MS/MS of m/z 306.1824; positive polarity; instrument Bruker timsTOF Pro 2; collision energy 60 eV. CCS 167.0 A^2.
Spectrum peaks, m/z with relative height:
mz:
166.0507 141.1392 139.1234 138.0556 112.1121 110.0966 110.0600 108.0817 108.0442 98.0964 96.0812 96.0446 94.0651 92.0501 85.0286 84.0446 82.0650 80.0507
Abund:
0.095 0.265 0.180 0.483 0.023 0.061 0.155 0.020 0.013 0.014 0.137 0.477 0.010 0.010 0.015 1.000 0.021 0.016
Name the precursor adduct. [M+H]+
Monoisotopic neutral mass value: 305.1739
Annotated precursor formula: C16H24N3O3+
Base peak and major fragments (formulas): 141.1392 C8H17N2+; 139.1234 C8H15N2+; 138.0556 C7H8NO2+; 96.0446 C5H6NO+; 84.0446 C4H6NO+
Peak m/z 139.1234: C8H15N2+
Seeing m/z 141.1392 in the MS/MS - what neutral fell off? C8H7NO3
Top-ranked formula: C16H23N3O3
Molecular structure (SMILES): Cc1cc(O)cc(=O)n1CC(=O)N1CC2CN(C)CC2(C)C1
